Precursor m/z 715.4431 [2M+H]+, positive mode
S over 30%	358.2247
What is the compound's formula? C19H27N5O2
What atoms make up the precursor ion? C38H55N10O4+
MS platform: Bruker timsTOF Pro 2
Energy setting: 20 eV
Collision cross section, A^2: 253.1
